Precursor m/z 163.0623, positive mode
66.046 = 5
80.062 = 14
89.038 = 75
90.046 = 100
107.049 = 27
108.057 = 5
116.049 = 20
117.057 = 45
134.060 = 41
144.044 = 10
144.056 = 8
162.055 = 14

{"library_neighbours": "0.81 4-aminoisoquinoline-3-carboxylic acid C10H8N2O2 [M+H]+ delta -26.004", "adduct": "[M]+", "candidate_formulas": "C4H10ClN5 (+2.3 ppm), C9H9NO2 (-2.9 ppm)", "formula": "C9H9NO2", "fragments": "162.055 C9H8NO2+; 144.044 C9H6NO+; 134.060 C8H8NO+; 117.057 C8H7N+; 116.049 C8H6N+; 107.049 C7H7O+; 90.046 C7H6+; 89.038 C7H5+", "neutral_losses": "CH2O2 (formic acid (or H2O + CO)) to 117.057", "smiles": "O=C(O)c1cccc2c1NCC2", "instrument": "Orbitrap ID-X", "collision_energy": "NCE 60"}
